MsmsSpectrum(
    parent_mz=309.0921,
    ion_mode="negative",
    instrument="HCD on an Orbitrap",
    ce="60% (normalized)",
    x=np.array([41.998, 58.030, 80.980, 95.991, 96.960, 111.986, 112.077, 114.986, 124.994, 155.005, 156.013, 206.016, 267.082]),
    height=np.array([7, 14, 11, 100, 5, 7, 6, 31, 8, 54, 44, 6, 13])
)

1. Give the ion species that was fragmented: [M-H]-
2. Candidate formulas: C14H16ClFN4O (-0.9 ppm), C14H18N2O4S (+2.1 ppm), C17H15ClN4 (+2.7 ppm), C16H20Cl2N2 (-3.2 ppm), C11H16F6O3 (-3.2 ppm); 30 CHNOPSFCl formulas within 5 ppm
3. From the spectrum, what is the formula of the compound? C14H18N2O4S
4. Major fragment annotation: 267.082 C12H15N2O3S-, 156.013 C6H6NO2S-, 155.005 C6H5NO2S-, 124.994 C5H3NOS-, 111.986 C4H2NOS-, 95.991 C4H2NS-, 80.980 C4HS-, 58.030 C2H4NO-
5. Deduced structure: COC(=O)c1csc(NC(=O)C2(C)CCN(C(C)=O)C2)c1
